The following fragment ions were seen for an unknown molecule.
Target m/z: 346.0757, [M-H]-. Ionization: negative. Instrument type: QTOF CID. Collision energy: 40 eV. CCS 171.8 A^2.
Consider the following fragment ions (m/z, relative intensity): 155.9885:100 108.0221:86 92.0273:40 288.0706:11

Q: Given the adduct [M-H]-, what is the neutral mass? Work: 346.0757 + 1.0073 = 347.0830 Da.
Only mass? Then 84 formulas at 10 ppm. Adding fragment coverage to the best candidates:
C11H16F3NO8 +0.5 ppm, 100%
C17H17NO5S +0.7 ppm, 100%
C10H17N7O3S2 -1.3 ppm, 100%
C19H14N3O2P +1.8 ppm, 100%
Tie-break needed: C17H17NO5S = C11H16F3NO8 on fragment coverage. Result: C17H17NO5S (+0.7 ppm, RDBE 10).
Fragment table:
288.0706 C15H14NO3S-, loss of C2H2O2
155.9885 C6H4O3S-, loss of C11H12NO2
92.0273 C6H4O-, loss of C11H12NO4S
Suggested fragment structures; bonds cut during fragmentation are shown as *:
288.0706 *Oc1ccc(S(=O)(=O)N2CCc3c(C)cccc32)cc1
155.9885 *Oc1ccc(S(*)(=O)=O)cc1
92.0273 *Oc1ccc(*)cc1
Correct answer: Cc1cccc2c1CCN2S(=O)(=O)c1ccc(OCC(=O)O)cc1 with formula C17H17NO5S
